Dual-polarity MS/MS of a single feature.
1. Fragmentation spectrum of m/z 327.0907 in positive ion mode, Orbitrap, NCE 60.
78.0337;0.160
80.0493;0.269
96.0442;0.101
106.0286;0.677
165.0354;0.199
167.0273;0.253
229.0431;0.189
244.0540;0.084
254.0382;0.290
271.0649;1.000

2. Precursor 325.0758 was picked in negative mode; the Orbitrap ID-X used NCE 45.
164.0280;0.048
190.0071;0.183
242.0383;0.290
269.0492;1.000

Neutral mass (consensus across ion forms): 326.0834 from 327.0907 as [M+H]+; 326.0831 from 325.0758 as [M-H]-
1. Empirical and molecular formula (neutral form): C16H14N4O2S
2. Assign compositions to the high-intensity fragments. from the [M+H]+ precursor, 271.0649 C13H11N4OS+, 254.0382 C13H8N3OS+, 165.0354 C7H7N3S+, 106.0286 C6H4NO+, 80.0493 C5H6N+
3. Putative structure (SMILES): CCC(=O)Nc1nc2ccc(NC(=O)c3cccnc3)cc2s1
